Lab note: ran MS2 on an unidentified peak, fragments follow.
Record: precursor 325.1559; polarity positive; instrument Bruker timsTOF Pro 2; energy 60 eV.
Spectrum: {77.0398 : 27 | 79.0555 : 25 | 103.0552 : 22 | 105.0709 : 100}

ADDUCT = [M+H]+
NEUTRAL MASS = 324.1474
PRECURSOR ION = C19H21N2O3+
FORMULA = C19H20N2O3
RDBE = 11
GROUPS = carboxylic acid, amide, benzene ring, pyridine
SMILES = Cc1cccc(CN(Cc2ccccn2)C(=O)C2CC2C(=O)O)c1
